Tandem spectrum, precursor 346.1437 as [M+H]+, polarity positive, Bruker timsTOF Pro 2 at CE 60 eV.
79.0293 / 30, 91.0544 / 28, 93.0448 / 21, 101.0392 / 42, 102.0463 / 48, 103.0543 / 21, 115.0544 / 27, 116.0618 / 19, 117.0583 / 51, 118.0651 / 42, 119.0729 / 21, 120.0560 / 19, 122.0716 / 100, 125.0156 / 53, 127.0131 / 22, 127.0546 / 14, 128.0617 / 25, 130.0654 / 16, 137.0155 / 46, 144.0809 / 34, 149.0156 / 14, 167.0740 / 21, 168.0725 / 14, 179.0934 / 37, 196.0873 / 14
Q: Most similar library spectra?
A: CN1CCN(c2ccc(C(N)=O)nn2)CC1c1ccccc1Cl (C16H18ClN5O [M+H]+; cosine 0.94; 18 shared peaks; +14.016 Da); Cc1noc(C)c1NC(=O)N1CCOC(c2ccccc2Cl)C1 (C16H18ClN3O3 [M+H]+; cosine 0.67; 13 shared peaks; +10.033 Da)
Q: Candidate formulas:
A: C17H20ClN5O (+2.3 ppm), C10H23N3O10 (-5.6 ppm), C14H24ClN5OS (-7.5 ppm), C12H22F3N3O3S (+8.8 ppm); 63 CHNOPSFCl formulas within 10 ppm
Q: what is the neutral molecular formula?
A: C17H20ClN5O
Q: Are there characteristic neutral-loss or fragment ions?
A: 125.0156 = chlorobenzyl, 91.0544 = benzyl/tropylium
Q: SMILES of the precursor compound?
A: CNC(=O)c1ccc(N2CCN(C)C(c3ccccc3Cl)C2)nn1
